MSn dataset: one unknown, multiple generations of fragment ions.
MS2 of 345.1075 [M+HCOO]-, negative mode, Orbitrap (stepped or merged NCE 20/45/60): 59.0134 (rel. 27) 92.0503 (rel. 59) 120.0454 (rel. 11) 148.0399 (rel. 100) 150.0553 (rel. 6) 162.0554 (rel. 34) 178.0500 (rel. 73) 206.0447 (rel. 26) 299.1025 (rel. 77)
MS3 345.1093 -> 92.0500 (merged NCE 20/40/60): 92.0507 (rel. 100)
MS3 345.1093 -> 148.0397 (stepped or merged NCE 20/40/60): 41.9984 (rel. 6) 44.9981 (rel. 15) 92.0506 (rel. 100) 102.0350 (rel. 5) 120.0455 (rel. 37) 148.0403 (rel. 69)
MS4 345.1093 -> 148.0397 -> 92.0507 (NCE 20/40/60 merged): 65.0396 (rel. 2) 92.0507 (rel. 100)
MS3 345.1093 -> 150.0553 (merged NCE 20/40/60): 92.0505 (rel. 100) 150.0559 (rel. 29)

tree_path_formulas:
C17H17N2O6- -(C11H11NO6)-> C6H6N-
C17H17N2O6- -(C9H11NO4)-> C8H6NO2- -(C2O2)-> C6H6N-
C17H17N2O6- -(C9H9NO4)-> C8H8NO2-
Question: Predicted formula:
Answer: C16H16N2O4
Question: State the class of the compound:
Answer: Benzenoids / Benzene and substituted derivatives
Question: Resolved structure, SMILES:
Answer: O=C(Nc1ccccc1)C(O)C(O)C(=O)Nc1ccccc1
